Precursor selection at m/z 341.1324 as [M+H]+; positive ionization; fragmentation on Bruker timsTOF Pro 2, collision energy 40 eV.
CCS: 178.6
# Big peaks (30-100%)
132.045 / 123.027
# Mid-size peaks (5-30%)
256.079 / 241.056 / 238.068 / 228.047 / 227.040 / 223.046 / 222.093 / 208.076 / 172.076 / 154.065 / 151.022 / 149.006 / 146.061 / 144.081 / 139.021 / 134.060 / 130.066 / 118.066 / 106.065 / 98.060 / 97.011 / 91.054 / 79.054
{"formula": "C19H20N2O2S", "smiles": "O=C(Nc1cccc(CN2CCCC2=O)c1)c1sccc1C1CC1"}
